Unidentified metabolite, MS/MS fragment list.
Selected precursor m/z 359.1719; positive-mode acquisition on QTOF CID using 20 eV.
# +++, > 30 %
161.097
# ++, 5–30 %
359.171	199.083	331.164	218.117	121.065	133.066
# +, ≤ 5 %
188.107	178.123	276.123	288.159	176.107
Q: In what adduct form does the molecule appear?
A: [M+H]+
Q: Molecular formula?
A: C18H22N4O4
Q: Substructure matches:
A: amide, alcohol, methoxy, benzene ring
Q: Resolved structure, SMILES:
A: COc1ccccc1C1(CNC(=O)c2cn(C3COCC3O)nn2)CC1
